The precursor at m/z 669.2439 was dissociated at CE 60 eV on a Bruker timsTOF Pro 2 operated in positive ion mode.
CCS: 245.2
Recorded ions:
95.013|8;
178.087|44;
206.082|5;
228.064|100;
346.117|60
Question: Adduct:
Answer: [2M+Na]+
Question: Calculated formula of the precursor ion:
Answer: C36H34N6NaO6+
Question: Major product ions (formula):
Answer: 346.117 C18H17N3NaO3+, 178.087 C10H12NO2+, 95.013 C5H3O2+
Question: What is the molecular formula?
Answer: C18H17N3O3
Question: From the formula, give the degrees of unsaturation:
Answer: 12
Question: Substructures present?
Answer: amide, benzene ring, piperidine, furan
Question: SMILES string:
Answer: O=C(c1ccoc1)N1CCCCC1c1nc(-c2ccccc2)no1
